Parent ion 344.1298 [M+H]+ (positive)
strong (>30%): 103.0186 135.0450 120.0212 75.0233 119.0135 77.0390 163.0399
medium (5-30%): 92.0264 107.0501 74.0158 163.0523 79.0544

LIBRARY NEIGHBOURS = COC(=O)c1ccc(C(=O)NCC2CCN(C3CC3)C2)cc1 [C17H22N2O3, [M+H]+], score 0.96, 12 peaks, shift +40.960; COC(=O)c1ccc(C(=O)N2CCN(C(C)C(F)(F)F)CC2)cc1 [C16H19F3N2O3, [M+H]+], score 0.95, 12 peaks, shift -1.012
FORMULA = C19H18FNO4
FRAGMENTS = 79.0544 C6H7+; 77.0390 C6H5+; 75.0233 C6H3+
SMILES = COC(=O)c1ccc(C(=O)N2CCOC(c3ccccc3F)C2)cc1
NAME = methyl 4-[2-(2-fluorophenyl)morpholine-4-carbonyl]benzoate
INSTRUMENT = Bruker timsTOF Pro 2
COLLISION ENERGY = 60 eV
CCS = 181.4
